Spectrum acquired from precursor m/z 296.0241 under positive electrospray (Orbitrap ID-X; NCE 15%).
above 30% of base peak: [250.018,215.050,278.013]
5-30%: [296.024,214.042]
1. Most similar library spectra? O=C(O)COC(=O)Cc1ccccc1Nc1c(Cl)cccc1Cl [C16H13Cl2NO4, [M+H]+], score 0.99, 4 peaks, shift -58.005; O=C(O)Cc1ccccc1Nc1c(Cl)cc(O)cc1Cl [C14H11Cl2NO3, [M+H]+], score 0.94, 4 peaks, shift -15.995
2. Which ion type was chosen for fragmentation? [M+H]+
3. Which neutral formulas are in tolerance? C5H13Cl2FN5O2P (+0.1 ppm), C7H10ClF4N3OS (-0.3 ppm), C14H11Cl2NO2 (+0.5 ppm), C10H9ClF3N3S (+3.5 ppm); 28 CHNOPSFCl formulas within 5 ppm
4. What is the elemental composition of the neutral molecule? C14H11Cl2NO2
5. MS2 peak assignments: 278.013 C14H10Cl2NO+, 250.018 C13H10Cl2N+, 215.050 C13H10ClN+, 214.042 C13H9ClN+
6. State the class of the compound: Halobenzenes
7. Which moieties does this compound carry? carboxylic acid, aniline nitrogen, benzene ring, aryl chloride
8. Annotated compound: diclofenac
9. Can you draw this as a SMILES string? O=C(O)Cc1ccccc1Nc1c(Cl)cccc1Cl
